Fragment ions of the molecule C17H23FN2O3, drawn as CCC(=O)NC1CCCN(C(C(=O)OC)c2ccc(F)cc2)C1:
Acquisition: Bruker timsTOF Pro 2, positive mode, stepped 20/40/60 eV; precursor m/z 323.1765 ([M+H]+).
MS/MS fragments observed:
# S, over 30%
139.0558 [C8H8FO+], 323.1775 [C17H24FN2O3+], 109.0452 [C7H6F+]
# M, 5 to 30%
167.0509 [C9H8FO2+], 250.1245 [C14H17FNO2+], 140.1078 [C8H14NO+]
CCS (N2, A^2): 173.6
